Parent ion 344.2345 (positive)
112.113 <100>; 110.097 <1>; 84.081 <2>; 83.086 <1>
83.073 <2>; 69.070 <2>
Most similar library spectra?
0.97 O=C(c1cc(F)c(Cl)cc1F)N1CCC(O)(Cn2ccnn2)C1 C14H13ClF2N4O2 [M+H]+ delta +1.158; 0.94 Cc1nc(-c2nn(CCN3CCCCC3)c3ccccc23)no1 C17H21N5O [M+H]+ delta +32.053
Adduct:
[M+H]+
What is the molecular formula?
C20H29N3O2
Precursor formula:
C20H30N3O2+
Fragment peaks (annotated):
112.113 C7H14N+
What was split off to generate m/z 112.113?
C13H16N2O2
Write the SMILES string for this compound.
CC1CCCN(CC(=O)Nc2ccccc2C(=O)NC2CCCC2)C1
Which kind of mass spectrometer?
Bruker timsTOF Pro 2
Which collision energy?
60 eV
Collision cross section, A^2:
195.4
